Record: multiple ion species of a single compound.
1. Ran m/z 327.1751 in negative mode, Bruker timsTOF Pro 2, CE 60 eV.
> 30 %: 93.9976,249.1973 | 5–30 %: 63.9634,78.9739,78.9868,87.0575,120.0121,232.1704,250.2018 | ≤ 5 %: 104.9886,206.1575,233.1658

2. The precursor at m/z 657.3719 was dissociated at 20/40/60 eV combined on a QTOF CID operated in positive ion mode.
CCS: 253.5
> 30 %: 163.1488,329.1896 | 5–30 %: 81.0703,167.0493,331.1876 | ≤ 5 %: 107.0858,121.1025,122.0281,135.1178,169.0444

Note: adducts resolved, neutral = 328.1824 from 327.1751 as [M-H]-, 328.1823 from 657.3719 as [2M+H]+.
Formula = C16H28N2O3S
Fragments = from the [2M+H]+ precursor, 329.1896 C16H29N2O3S+, 163.1488 C12H19+, 122.0281 C3H8NO2S+, 81.0703 C6H9+
Smiles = CC(NS(C)(=O)=O)C(=O)NC(C)C12CC3CC(CC(C3)C1)C2
